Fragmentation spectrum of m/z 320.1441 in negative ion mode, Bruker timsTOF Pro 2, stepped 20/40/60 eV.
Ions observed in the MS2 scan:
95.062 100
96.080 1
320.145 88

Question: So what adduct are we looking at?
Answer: [M-H]-
Question: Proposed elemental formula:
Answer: C16H23N3O2S
Question: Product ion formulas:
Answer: 95.062 C5H7N2-
Question: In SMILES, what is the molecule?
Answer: Cc1cc(C)n(C(C)CNS(=O)(=O)c2ccc(C)c(C)c2)n1
